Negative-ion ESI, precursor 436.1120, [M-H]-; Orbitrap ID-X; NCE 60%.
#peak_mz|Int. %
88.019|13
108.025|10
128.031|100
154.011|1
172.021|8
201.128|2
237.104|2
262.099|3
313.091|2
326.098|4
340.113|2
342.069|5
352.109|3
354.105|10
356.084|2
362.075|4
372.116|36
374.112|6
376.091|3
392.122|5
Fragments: 392.122 C21H21ClF2NO2-, 372.116 C21H20ClFNO2-, 362.075 C22H14ClFNO-, 354.105 C21H18ClFNO-, 352.109 C21H19ClNO2-, 172.021 C7H4F2NO2-, 128.031 C6H4F2N-, 108.025 C6H3FN-
Neutral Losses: CO2 (carbon dioxide) to 392.122
Formula: C22H22ClF2NO4
Smiles: CC1(C)CCC(C)(C)c2c1cc(C(=O)Nc1cc(F)c(C(=O)O)c(F)c1)c(O)c2Cl
